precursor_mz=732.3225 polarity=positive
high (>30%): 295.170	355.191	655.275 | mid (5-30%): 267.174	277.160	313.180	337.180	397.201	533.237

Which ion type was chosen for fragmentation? [M+NH4]+. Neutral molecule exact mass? 714.2888. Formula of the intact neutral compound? C37H46O14. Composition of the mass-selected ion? C37H50NO14+. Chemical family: Carboxylic acids and derivatives / Hexacarboxylic acids and derivatives. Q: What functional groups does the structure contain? ester; ketone; alcohol; benzene ring. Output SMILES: CC(=O)OCC(=O)OC1C2C(OC(=O)c3ccccc3)C(C)CC2(O)C(OC(C)=O)C2(C)C3CC(C)(C)C(=O)C3CC1(OC(C)=O)C2OC(C)=O. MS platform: Orbitrap ID-X. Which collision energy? NCE 15.
